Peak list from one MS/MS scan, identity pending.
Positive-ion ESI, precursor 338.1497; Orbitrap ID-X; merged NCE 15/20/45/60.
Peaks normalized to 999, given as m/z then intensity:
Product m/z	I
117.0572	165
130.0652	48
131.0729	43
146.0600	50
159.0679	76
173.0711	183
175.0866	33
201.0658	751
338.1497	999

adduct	[M+H]+
formula	C19H19N3O3
smiles	CCOc1ccc(NC(=O)NCc2ccnc(-c3ccco3)c2)cc1
